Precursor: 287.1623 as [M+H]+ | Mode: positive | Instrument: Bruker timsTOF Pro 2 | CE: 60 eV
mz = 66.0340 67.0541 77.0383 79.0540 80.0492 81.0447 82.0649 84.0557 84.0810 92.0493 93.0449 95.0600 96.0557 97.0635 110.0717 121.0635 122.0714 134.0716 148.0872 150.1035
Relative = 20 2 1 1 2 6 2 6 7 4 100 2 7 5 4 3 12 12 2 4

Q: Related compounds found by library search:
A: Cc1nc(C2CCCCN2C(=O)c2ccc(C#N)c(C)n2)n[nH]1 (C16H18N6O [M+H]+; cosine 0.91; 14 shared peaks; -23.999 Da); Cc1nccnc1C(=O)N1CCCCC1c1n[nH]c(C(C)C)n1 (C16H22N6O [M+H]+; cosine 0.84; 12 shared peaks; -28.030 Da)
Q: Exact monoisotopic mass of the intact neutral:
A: 286.1542
Q: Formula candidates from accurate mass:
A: C11H19FN6O2 (-1.1 ppm), C14H18N6O (+2.8 ppm), C16H24F2S (-5.8 ppm), C18H22O3 (-6.5 ppm), C11H24F2N2O2S (+8.3 ppm); 20 CHNOPSFCl formulas within 10 ppm
Q: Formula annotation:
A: C14H18N6O
Q: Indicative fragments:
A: 84.0810 = tetrahydropyridinium (piperidine type)
Q: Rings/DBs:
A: 9
Q: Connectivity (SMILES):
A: Cc1nc(C2CCCCN2C(=O)c2nccnc2C)n[nH]1
